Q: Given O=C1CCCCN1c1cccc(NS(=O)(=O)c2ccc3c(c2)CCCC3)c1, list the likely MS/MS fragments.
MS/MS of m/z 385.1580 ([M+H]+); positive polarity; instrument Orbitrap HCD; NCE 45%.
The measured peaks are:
• 82.0650(10)
• 119.0729(9)
• 121.0761(6)
• 131.0854(2)
• 133.0761(4)
• 134.0838(47)
• 145.0757(2)
• 147.0916(8)
• 149.0960(2)
• 159.0917(4)
• 161.1073(14)
• 162.1151(38)
• 189.1023(57)
• 190.1102(100)
• 280.1036(3)
• 319.1810(13)
• 321.1417(2)
• 350.1447(12)
• 385.1582(31)
